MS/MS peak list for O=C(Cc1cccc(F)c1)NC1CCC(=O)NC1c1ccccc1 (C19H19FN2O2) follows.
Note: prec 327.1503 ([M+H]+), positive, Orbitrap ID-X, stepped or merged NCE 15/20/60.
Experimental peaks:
55.018 / 13
82.052 / 3
91.054 / 35
109.044 / 29
115.054 / 3
120.080 / 6
129.070 / 12
131.085 / 4
132.080 / 11
146.096 / 6
155.025 / 3
173.107 / 38
174.091 / 100
175.075 / 4
191.118 / 9
327.150 / 23
